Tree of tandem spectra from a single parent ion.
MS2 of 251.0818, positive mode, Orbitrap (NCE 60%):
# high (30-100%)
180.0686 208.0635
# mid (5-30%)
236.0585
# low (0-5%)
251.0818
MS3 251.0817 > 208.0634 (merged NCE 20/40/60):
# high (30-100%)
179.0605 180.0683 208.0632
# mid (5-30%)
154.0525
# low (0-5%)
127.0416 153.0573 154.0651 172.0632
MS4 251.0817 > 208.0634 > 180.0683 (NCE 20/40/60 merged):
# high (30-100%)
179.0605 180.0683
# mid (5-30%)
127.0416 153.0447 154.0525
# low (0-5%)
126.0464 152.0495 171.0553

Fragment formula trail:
C15H11N2O2+ -(C2H3O)-> C13H8N2O+ -(CO)-> C12H8N2+
ADDUCT: [M+H]+
FORMULA: C15H10N2O2
NP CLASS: Alkaloids > Tryptophan alkaloids
NAME: 9-Methoxycanthin-6-one
SMILES: COc1ccc2c3ccnc4ccc(=O)n(c2c1)c43
